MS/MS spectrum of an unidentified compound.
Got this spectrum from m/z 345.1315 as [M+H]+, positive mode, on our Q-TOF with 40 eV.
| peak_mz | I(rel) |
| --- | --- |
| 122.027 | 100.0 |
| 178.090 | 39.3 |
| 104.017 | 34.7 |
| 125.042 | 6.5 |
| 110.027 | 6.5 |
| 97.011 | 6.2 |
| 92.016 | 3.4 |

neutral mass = 344.1228
precursor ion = C15H25N2O3S2+
fragments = 178.090 C7H16NO2S+; 125.042 C7H9S+; 122.027 C3H8NO2S+; 104.017 C3H6NOS+; 97.011 C5H5S+
formula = C15H24N2O3S2
rdbe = 5
groups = sulfone, urea, thiophene
smiles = CC(Cc1cccs1)NC(=O)N1CCC(C)(C)S(=O)(=O)CC1
